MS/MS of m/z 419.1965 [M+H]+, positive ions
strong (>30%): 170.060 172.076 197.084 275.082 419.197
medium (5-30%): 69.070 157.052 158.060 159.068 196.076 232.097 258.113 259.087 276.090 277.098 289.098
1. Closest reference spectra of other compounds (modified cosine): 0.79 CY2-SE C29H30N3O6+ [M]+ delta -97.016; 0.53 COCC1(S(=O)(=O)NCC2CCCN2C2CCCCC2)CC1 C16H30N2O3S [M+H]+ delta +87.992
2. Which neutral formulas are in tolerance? C25H26N2O4 (-0.1 ppm), C23H28F2N2OS (+0.4 ppm), C19H27N6O3P (+2.4 ppm), C19H35N2O2PS2 (+3.5 ppm); 68 CHNOPSFCl formulas within 5 ppm
3. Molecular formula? C25H26N2O4
4. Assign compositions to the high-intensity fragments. 197.084 C13H11NO+; 172.076 C11H10NO+; 170.060 C11H8NO+
5. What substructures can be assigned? aniline nitrogen, benzene ring
6. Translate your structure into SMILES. CCN1C(=CC=Cc2oc3ccccc3[n+]2CCCCCC(=O)[O-])Oc2ccccc21
7. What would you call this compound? CY2
8. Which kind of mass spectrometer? Orbitrap ID-X
9. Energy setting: NCE 20/60 merged
